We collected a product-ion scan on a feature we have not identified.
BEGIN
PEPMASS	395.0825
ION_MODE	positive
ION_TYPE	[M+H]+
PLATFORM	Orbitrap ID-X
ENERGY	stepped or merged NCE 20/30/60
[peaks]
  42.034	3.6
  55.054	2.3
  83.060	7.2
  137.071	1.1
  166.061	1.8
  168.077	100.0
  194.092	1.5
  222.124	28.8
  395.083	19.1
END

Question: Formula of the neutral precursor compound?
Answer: C15H19BrN6O2
Question: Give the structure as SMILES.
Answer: Cn1cc(N2CCC(Nc3ncc(Br)cn3)CC2)c(=O)n(C)c1=O
Question: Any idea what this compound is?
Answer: 5-{4-[(5-bromopyrimidin-2-yl)amino]piperidin-1-yl}-1,3-dimethyl-1,2,3,4-tetrahydropyrimidine-2,4-dione
